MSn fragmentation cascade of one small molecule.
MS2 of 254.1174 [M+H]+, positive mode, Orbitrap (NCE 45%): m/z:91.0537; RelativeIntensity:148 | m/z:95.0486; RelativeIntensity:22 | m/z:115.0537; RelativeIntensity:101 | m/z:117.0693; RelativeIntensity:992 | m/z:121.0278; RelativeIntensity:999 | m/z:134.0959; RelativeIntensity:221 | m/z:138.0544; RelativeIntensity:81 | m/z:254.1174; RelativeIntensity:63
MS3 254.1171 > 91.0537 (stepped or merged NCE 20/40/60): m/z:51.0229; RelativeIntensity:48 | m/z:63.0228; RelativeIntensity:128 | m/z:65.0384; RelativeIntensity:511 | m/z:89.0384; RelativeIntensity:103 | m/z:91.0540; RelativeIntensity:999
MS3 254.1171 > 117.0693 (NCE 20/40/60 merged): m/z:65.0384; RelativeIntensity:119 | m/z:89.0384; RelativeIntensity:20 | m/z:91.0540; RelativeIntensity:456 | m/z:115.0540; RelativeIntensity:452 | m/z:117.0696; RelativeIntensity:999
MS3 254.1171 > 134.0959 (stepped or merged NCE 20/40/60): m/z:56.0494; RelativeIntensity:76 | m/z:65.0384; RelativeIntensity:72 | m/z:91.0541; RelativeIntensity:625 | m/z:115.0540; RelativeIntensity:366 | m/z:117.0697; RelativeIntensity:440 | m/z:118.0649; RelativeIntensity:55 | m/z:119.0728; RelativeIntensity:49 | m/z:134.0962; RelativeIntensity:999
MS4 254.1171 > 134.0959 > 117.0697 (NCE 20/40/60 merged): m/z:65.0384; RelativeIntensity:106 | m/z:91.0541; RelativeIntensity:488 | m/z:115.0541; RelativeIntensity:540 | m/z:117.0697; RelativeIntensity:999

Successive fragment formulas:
C16H16NO2+ -(C9H9NO2)-> C7H7+
C16H16NO2+ -(C7H7NO2)-> C9H9+
C16H16NO2+ -(C7H4O2)-> C9H12N+ -(H3N)-> C9H9+
FORMULA	C16H15NO2
SMILES	Oc1ccccc1C1=NC(Cc2ccccc2)CO1
